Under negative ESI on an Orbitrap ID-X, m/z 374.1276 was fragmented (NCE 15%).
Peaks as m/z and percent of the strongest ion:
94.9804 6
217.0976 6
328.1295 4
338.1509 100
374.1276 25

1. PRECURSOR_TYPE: [M+Cl]-
2. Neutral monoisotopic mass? 339.1583
3. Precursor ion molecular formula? C19H21ClN3O3-
4. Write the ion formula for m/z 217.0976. C12H13N2O2-
5. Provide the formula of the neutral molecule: C19H21N3O3
6. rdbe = 11
7. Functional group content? amide; benzene ring; pyridine
8. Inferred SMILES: O=C(NC1CCOC1)C(Cc1cccnc1)NC(=O)c1ccccc1
